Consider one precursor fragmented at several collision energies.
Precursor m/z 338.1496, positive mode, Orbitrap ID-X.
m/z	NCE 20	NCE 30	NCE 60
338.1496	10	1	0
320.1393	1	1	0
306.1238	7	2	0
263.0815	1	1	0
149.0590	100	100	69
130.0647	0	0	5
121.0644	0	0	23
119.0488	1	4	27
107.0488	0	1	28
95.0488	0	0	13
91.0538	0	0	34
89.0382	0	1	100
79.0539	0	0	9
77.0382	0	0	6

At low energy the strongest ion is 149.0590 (C9H9O2+), but at high energy 89.0382 (C7H5+) outgrows it.
{"adduct": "[M+H]+", "fragments": "149.0590 C9H9O2+; 121.0644 C8H9O+; 119.0488 C8H7O+; 107.0488 C7H7O+; 91.0538 C7H7+; 89.0382 C7H5+", "formula": "C19H19N3O3", "smiles": "COCc1cccc(C(=O)N(C)Cc2nc(=O)c3ccccc3[nH]2)c1"}
